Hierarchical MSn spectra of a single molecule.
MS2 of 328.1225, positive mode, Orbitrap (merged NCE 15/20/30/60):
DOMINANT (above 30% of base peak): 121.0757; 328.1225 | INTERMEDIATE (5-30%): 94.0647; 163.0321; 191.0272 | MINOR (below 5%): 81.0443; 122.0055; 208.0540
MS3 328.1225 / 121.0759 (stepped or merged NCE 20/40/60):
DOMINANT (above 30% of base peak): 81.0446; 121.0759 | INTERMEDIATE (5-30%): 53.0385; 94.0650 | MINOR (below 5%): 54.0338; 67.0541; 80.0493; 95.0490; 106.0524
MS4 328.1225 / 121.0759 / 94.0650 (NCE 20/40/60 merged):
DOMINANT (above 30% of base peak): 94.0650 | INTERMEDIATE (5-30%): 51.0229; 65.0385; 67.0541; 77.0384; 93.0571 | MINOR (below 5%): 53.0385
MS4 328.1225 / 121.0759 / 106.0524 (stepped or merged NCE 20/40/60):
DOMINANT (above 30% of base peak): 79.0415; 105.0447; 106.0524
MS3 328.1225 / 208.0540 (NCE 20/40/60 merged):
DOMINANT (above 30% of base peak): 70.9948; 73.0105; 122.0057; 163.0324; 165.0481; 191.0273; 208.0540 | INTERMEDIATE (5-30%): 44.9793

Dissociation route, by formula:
C16H18N5OS+, minus C9H9N3OS gives C7H9N2+, minus CHN gives C6H8N+
C16H18N5OS+, minus C9H9N3OS gives C7H9N2+, minus CH3 gives C6H6N2+
C16H18N5OS+, minus C7H8N2 gives C9H10N3OS+
- How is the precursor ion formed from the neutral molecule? [M+H]+
- what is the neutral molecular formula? C16H17N5OS
- Please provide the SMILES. Cc1nc(-n2cccc2)sc1C(=O)NC1CCn2nccc2C1
